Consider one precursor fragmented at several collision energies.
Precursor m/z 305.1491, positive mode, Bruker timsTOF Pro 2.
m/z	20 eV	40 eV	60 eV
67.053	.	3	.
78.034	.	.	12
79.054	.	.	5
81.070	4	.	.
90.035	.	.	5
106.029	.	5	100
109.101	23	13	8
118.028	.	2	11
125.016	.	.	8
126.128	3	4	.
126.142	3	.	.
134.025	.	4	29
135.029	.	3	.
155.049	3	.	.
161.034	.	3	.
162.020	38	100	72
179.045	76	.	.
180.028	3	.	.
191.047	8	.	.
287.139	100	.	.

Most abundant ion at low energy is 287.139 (C16H19N2O3+); at high energy it is 106.029 (C6H4NO+).
Adduct	[M+H]+
Fragments	287.139 C16H19N2O3+; 179.045 C8H7N2O3+; 162.020 C8H4NO3+; 134.025 C7H4NO2+; 109.101 C8H13+; 106.029 C6H4NO+
Formula	C16H20N2O4
Smiles	CC1CCC(O)(CNC(=O)c2cccc3oc(=O)[nH]c23)CC1
